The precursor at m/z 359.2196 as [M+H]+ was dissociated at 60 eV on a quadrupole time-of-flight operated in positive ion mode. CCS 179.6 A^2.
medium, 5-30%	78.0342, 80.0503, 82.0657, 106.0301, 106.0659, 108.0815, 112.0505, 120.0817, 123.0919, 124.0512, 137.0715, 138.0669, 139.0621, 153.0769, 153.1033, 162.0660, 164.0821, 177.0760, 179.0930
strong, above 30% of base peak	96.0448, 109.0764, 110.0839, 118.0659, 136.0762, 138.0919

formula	C18H26N6O2
smiles	CN(Cc1cc(=O)[nH]c(N)n1)C1CCN(C(=O)CCCn2cccc2)C1
